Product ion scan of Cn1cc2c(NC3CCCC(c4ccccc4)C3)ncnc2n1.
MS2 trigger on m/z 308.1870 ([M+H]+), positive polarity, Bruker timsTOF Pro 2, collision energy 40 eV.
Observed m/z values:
mz,intensity,formula
308.188,3,C18H22N5+
150.078,100,C6H8N5+
133.052,28,C6H5N4+
123.067,4,
117.071,4,C9H9+
91.055,22,C7H7+
81.071,2,C6H9+
